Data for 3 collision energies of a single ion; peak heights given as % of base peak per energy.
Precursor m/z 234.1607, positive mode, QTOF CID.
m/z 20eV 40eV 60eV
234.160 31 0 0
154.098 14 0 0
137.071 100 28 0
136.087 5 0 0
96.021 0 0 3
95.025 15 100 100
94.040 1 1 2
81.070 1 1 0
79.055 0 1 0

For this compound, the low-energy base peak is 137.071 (C7H9N2O+) and the high-energy base peak is 95.025 (C4H3N2O+).
Q: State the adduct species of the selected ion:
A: [M+H-CH3OH]+
Q: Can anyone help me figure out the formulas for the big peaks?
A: 154.098 C7H12N3O+, 137.071 C7H9N2O+, 95.025 C4H3N2O+
Q: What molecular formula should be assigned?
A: C14H23N3O2
Q: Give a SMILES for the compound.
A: COC1(C(C)NC(=O)c2ccn(C(C)C)n2)CCC1
Q: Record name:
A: N-[1-(1-methoxycyclobutyl)ethyl]-1-(propan-2-yl)-1H-pyrazole-3-carboxamide
